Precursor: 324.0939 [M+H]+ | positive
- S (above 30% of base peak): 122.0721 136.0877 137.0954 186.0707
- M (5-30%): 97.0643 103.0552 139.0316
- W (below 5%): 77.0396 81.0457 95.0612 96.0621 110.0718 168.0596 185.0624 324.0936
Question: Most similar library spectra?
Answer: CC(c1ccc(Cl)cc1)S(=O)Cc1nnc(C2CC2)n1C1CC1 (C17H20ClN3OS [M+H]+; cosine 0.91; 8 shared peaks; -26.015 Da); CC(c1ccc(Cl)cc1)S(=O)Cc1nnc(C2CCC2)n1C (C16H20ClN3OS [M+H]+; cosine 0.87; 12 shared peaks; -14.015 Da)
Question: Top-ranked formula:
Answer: C15H18ClN3OS
Question: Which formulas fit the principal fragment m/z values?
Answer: 139.0316 C8H8Cl+; 136.0877 C7H10N3+; 122.0721 C6H8N3+
Question: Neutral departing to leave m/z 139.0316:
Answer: C7H11N3OS
Question: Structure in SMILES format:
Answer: n1(C2CC2)c(C)nnc1CS(=O)C(C)c1ccc(Cl)cc1
Question: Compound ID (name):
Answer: 3-{[1-(4-chlorophenyl)ethanesulfinyl]methyl}-4-cyclopropyl-5-methyl-4H-1,2,4-triazole
Question: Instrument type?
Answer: Bruker timsTOF Pro 2
Question: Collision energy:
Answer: stepped 20/40/60 eV
Question: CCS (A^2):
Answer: 166.7
